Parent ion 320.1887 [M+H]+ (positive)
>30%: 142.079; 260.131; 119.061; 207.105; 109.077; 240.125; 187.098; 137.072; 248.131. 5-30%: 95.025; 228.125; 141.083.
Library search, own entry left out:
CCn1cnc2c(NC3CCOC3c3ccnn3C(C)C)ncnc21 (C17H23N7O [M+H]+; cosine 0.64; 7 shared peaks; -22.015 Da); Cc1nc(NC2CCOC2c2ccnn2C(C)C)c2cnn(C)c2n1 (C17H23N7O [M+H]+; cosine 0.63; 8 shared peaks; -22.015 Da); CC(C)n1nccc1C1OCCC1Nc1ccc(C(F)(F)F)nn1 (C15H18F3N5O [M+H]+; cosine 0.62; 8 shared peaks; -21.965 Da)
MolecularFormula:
C16H22FN5O
Fragment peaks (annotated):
260.131 C13H15FN5+, 248.131 C12H15FN5+, 142.079 C6H9FN3+, 137.072 C7H9N2O+, 109.077 C6H9N2+
Translate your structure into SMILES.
c1(CC)ncnc(NC2CCOC2c2ccnn2C(C)C)c1F
Instrument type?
Bruker timsTOF Pro 2
Collision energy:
40 eV
CCS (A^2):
176.3
